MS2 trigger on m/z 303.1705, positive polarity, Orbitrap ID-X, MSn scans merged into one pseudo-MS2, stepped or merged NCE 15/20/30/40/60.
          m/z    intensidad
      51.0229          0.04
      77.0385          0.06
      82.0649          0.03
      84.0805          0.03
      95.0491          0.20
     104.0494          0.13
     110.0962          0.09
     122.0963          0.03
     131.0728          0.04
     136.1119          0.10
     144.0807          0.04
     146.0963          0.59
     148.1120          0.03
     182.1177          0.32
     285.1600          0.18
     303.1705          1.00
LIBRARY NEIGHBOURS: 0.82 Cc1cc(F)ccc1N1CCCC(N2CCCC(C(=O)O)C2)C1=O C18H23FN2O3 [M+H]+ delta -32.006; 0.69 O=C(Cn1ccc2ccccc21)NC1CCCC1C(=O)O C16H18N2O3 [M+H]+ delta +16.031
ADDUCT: [M+H]+
NEUTRAL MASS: 302.1630
FORMULA: C17H22N2O3
FRAGMENTS: 285.1600 C17H21N2O2+; 182.1177 C10H16NO2+; 146.0963 C10H12N+; 104.0494 C7H6N+; 95.0491 C6H7O+
NEUTRAL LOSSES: H2O (water) to 285.1600
SMILES: O=C(O)C1CCCN(C2CCCN(c3ccccc3)C2=O)C1
